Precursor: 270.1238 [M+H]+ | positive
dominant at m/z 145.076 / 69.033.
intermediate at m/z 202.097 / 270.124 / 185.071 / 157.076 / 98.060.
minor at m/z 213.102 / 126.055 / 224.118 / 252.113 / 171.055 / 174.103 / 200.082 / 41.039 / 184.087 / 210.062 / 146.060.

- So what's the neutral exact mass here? 269.1164
- Deduce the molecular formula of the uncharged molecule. C15H15N3O2
- Ion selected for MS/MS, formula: C15H16N3O2+
- Give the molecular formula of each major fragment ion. 224.118 C14H14N3+, 202.097 C11H12N3O+, 185.071 C11H9N2O+, 157.076 C10H9N2+, 145.076 C9H9N2+, 126.055 C6H8NO2+, 98.060 C5H8NO+, 69.033 C4H5O+
- Structure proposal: O=C(CNC(=O)C1CC1)Nc1cccc2ncccc12
- Which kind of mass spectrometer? Orbitrap ID-X
- Energy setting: NCE 30%
